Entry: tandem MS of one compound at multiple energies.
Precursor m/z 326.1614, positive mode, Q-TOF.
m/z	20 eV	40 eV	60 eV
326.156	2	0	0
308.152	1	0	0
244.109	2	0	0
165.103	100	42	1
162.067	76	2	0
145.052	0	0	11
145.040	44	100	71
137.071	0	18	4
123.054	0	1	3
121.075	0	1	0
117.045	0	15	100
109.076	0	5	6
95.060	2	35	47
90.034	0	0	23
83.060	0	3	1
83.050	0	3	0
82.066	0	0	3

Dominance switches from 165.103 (C9H13N2O+) to 117.045 (C7H5N2+) across the collision energy range.
ADDUCT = [M+H]+
FORMULA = C17H19N5O2
SMILES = Cn1cc(C2OCCCC2NC(=O)c2cccc3[nH]cnc23)cn1
